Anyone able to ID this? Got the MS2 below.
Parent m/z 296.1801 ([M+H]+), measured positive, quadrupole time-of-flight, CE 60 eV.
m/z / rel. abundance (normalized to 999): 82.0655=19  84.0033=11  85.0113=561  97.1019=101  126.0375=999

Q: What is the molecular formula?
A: C15H25N3OS
Q: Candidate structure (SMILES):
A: Cc1nc(C(C)NC(=O)N(C)C2CCC(C)CC2)cs1
